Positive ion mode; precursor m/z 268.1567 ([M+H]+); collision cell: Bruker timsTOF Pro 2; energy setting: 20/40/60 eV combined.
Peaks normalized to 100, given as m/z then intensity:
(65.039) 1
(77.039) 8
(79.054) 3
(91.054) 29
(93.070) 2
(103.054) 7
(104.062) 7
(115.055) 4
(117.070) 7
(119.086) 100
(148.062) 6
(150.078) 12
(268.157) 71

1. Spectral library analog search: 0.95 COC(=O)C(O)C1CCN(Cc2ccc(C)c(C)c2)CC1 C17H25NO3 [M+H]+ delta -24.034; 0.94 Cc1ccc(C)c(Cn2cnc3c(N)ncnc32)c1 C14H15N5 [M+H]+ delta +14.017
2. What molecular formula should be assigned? C15H17N5
3. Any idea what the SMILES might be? c1cc(C)c(CN(C)c2ncnc3[nH]ncc23)cc1C
